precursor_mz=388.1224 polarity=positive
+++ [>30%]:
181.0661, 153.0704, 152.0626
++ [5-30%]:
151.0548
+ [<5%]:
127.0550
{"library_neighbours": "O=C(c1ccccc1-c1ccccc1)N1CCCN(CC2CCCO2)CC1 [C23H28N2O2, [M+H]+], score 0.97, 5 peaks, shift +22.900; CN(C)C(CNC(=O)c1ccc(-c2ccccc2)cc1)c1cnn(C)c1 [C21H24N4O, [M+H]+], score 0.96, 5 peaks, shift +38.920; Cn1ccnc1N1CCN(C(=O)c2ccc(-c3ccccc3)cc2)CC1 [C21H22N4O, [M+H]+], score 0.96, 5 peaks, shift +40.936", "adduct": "[M+H]+", "formula": "C20H21NO5S", "fragments": "181.0661 C13H9O+; 153.0704 C12H9+; 152.0626 C12H8+; 151.0548 C12H7+", "smiles": "COC(=O)C1(NC(=O)c2ccc(-c3ccccc3)cc2)CCS(=O)(=O)CC1", "instrument": "Bruker timsTOF Pro 2", "collision_energy": "60 eV", "ccs": "194.4"}
